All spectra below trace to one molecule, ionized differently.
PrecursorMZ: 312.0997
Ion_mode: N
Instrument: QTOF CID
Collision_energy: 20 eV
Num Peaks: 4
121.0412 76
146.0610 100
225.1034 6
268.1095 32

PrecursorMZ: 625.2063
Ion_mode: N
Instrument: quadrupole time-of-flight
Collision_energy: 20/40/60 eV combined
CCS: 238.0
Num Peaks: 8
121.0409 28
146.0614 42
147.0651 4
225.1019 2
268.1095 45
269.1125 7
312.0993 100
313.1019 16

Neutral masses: 313.1070 from 312.0997 as [M-H]-, 313.1068 from 625.2063 as [2M-H]-.
Formula	C16H15N3O4
Fragments	from the [M-H]- precursor, 268.1095 C15H14N3O2-; 225.1034 C14H13N2O-; 146.0610 C9H8NO-; 121.0412 C6H5N2O-
Smiles	NC(=O)C(Cc1ccccc1)NC(=O)c1cccc(C(=O)O)n1
Name	6-[(1-carbamoyl-2-phenylethyl)carbamoyl]pyridine-2-carboxylic acid
